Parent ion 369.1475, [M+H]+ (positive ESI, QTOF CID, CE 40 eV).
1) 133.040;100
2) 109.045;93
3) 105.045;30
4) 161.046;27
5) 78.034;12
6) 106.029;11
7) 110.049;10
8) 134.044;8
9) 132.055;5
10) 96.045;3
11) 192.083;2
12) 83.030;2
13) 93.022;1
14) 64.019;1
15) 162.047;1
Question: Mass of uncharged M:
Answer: 368.1397
Question: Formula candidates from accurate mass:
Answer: C18H17FN6O2 (+1.4 ppm), C12H24F4N2O4S (+2.5 ppm), C10H24ClF3N6OS (+8.0 ppm); 101 CHNOPSFCl formulas within 10 ppm
Question: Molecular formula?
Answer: C18H17FN6O2
Question: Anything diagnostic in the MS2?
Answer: 109.045 = fluorobenzyl
Question: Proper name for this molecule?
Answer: N-{1-[(4-fluorophenyl)methyl]-2-oxopyrrolidin-3-yl}-3-methyl-3H-[1,2,3]triazolo[4,5-b]pyridine-6-carboxamide
Question: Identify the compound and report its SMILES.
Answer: C1(NC(=O)c2cnc3c(c2)nnn3C)CCN(Cc2ccc(F)cc2)C1=O
